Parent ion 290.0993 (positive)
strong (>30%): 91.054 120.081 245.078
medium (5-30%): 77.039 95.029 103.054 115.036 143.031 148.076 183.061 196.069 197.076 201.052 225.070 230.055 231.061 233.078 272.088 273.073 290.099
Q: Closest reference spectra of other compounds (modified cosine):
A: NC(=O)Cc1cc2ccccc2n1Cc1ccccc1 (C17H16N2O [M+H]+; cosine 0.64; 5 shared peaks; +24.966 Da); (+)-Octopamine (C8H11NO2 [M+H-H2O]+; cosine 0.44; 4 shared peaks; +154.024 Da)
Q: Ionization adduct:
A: [M+H-CH3OH]+
Q: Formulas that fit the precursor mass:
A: C9H19ClF3N5O2 (+0.9 ppm), C17H17F2NO3 (+1.8 ppm), C13H16FN7S (+3.3 ppm); 46 CHNOPSFCl formulas within 10 ppm
Q: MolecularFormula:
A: C17H17F2NO3
Q: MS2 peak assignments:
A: 273.073 C16H11F2O2+, 143.031 C7H5F2O+, 120.081 C8H10N+, 103.054 C8H7+, 91.054 C7H7+
Q: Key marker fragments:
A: 91.054 = benzyl/tropylium, 77.039 = phenyl
Q: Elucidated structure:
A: COCc1cccc(CNC(=O)COc2cc(F)cc(F)c2)c1
Q: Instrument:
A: Bruker timsTOF Pro 2
Q: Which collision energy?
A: stepped 20/40/60 eV
Q: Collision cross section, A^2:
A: 161.0
